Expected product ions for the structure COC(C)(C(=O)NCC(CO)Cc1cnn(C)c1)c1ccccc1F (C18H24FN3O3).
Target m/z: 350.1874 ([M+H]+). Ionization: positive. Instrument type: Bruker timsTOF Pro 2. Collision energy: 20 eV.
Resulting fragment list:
318.162	999	C17H21FN3O2+
300.151	355	C17H19FN3O+
290.167	105	C16H21FN3O+
135.092	59	C8H11N2+
121.045	54	C8H6F+
95.061	43	C5H7N2+
149.040	34	C9H6FO+
152.119	28	C8H14N3+
123.092	27
133.077	21
CCS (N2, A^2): 179.2
